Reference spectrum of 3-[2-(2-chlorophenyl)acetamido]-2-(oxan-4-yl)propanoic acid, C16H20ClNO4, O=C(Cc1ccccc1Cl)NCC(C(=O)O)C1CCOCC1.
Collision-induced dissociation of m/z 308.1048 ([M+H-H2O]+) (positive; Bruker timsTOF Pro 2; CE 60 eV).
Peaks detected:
big peaks (30-100%)	80.051, 95.049, 112.998, 125.014
